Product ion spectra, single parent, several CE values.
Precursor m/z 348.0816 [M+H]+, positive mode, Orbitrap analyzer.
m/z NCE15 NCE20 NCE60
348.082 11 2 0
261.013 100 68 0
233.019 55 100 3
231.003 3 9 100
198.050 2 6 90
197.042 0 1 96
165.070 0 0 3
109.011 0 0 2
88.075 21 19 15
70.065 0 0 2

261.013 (C14H10ClOS+) dominates at low energy and 231.003 (C13H8ClS+) at high energy.
Anyone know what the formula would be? C18H18ClNO2S
Write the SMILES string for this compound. O=C(Cc1cc(Cl)ccc1Sc1ccccc1)N1CCOCC1
